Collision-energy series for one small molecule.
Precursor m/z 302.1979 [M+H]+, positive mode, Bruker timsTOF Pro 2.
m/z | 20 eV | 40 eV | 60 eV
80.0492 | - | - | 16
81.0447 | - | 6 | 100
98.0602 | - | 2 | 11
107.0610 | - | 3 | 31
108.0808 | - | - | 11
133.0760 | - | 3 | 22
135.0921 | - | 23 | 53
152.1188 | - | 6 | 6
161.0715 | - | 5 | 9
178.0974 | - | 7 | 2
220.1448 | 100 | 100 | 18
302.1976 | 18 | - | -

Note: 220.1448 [C12H18N3O+] is the top peak at low CE, replaced by 81.0447 [C4H5N2+] once the energy is high.
FRAGMENTS: 220.1448 C12H18N3O+, 135.0921 C8H11N2+, 133.0760 C8H9N2+, 108.0808 C7H10N+, 107.0610 C6H7N2+, 98.0602 C5H8NO+, 81.0447 C4H5N2+, 80.0492 C5H6N+
FORMULA: C16H23N5O
SMILES: Cc1nccn1CCCC(=O)N1CCCC(c2ccn[nH]2)C1
